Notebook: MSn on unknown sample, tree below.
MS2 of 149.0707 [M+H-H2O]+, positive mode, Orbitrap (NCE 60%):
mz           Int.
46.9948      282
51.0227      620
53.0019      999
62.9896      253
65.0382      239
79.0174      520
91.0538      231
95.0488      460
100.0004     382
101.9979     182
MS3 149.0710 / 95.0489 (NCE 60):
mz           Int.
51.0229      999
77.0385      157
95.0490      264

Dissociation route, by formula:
C8H9N2O+, minus C2H2N2 gives C6H7O+
1. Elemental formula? C8H10N2O2
2. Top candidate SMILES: O=C(O)c1cc2n(n1)CCCC2
